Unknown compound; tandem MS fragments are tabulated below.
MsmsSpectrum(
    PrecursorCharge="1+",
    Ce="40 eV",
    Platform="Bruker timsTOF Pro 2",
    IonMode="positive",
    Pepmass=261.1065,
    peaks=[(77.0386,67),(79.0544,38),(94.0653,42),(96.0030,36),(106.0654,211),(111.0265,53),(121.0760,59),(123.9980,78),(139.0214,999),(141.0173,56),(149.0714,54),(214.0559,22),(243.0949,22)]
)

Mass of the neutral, [M+H]+ basis: 261.1065 - 1.0073 = 260.0992 Da
Accurate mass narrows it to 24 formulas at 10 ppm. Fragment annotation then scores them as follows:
C11H17FN2O2S -1.0 ppm, 97%
C14H16N2OS +3.4 ppm, 97%
C11H20N2OS2 -9.5 ppm, 91%
Rather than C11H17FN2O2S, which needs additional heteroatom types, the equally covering C14H16N2OS is selected (+3.4 ppm, RDBE 8).
Explaining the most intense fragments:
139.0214 C7H7OS+, loss of C7H10N2
123.9980 C6H4OS+, loss of C8H13N2
121.0760 C7H9N2+, loss of C7H8OS
106.0654 C7H8N+, loss of C7H9NOS
77.0386 C6H5+, loss of C8H12N2OS
The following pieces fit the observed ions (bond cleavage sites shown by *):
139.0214 *C(=O)c1ccc(CC)s1
123.9980 *Cc1ccc(C(*)=O)s1
121.0760 *NCc1ccc(C)nc1
106.0654 *Cc1ccc(C)nc1
Formula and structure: C14H16N2OS; c1(C)ccc(CNC(=O)c2ccc(CC)s2)cn1
